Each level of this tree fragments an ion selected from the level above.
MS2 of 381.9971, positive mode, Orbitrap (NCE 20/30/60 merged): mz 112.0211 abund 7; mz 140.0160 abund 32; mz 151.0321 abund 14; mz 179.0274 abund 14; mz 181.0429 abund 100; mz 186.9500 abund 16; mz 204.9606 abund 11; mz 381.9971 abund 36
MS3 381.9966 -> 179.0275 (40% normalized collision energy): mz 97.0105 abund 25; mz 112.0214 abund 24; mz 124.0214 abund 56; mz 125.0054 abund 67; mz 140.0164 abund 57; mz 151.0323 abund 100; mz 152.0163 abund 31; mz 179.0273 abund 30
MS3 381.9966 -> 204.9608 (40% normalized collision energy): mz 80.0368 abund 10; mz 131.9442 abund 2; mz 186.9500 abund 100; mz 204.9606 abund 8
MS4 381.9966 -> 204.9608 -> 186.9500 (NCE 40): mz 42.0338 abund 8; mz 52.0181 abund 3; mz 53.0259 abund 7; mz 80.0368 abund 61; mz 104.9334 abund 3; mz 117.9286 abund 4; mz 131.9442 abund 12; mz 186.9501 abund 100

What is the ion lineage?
C13H13BrN5O2S+ -(C5H6BrN3O)-> C8H7N2OS+
Precursor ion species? [M+H]+. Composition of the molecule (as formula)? C13H12BrN5O2S. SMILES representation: Cc1nc2sc(C)cc2c(=O)n1NC(=O)c1nn(C)cc1Br.
